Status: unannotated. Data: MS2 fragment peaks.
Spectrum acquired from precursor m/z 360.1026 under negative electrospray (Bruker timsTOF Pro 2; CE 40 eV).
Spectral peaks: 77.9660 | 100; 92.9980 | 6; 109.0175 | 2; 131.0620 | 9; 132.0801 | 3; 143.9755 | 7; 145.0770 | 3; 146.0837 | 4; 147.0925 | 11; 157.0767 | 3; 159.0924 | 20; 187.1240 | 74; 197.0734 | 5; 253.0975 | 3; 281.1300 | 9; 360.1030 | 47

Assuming [M-H-H2O]-, subtracting the adduct gives 360.1026 + 19.0178 = 379.1204 Da for the neutral.
Neutral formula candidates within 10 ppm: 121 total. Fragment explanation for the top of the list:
C17H21N3O5S +0.7 ppm, 100%
C16H19FN5O3P -1.4 ppm, 100%
C17H19ClFN5O2 -1.8 ppm, 100%
C14H22FN3O6S -2.4 ppm, 100%
C12H22ClN7O3S +2.9 ppm, 100%
Result: C17H21N3O5S (+0.7 ppm, RDBE 9). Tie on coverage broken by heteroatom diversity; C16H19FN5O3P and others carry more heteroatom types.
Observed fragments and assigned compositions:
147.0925 C9H11N2-, loss of C8H7NO4S
145.0770 C9H9N2-, loss of C8H9NO4S
132.0801 C9H10N-, loss of C8H8N2O4S
131.0620 C8H7N2-, loss of C9H11NO4S
77.9660 NO2S-, loss of C17H18N2O2
Thus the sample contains 3-methyl-4-{[5-methyl-1-(oxan-4-yl)-1H-pyrazol-4-yl]sulfamoyl}benzoic acid (C17H21N3O5S), drawn as n1cc(NS(=O)(=O)c2ccc(C(=O)O)cc2C)c(C)n1C1CCOCC1.
